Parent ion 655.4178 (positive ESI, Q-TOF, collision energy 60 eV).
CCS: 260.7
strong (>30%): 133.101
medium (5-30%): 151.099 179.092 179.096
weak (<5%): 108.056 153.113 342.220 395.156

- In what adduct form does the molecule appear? [2M+H]+
- Empirical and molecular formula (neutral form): C18H25N5O
- Major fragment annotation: 179.092 C8H11N4O+; 151.099 C7H11N4+; 133.101 C10H13+
- What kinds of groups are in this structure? urea; benzene ring; piperidine
- Which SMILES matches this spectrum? Cc1cc(C)c(CNC(=O)N2CCC(c3nnc[nH]3)CC2)c(C)c1
- What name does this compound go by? 4-(4H-1,2,4-triazol-3-yl)-N-[(2,4,6-trimethylphenyl)methyl]piperidine-1-carboxamide
